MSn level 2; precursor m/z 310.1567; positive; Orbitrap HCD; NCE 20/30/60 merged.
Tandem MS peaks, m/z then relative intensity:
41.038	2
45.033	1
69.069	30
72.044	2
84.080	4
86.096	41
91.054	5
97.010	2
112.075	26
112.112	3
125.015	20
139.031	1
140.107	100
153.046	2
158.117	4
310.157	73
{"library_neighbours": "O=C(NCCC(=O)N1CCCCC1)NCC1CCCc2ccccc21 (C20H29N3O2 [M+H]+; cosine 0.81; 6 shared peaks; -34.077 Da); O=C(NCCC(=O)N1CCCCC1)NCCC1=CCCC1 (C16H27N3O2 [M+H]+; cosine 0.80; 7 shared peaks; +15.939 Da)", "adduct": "[M+H]+", "candidate_formulas": "C17H24ClNO2 (-0.4 ppm), C12H25Cl2N5 (+2.3 ppm), C10H24ClN7S (-2.6 ppm); 12 CHNOPSFCl formulas within 5 ppm", "formula": "C17H24ClNO2", "precursor_ion": "C17H25ClNO2+", "diagnostic_ions": "125.015 = chlorobenzyl, 91.054 = benzyl/tropylium, 84.080 = tetrahydropyridinium (piperidine type)", "smiles": "O=C(CCOCCCc1ccc(Cl)cc1)N1CCCCC1"}
